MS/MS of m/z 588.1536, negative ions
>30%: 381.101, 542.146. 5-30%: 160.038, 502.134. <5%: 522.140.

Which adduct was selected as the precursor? [M+HCOO]-
Candidate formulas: C26H24F3N5O3S (+0.4 ppm), C28H25ClF3N3O3 (+3.2 ppm), C18H30ClN5O12 (-4.7 ppm); 268 CHNOPSFCl formulas within 5 ppm
What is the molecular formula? C26H24F3N5O3S
Which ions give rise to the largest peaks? 542.146 C26H23F3N5O3S-
Annotated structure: NS(=O)(=O)c1ccc(-n2nc(CCCNC(=O)Nc3ccc(C(F)(F)F)cc3)cc2-c2ccccc2)cc1
Compound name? PTUPB
Instrument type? Orbitrap ID-X
Which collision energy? NCE 20%
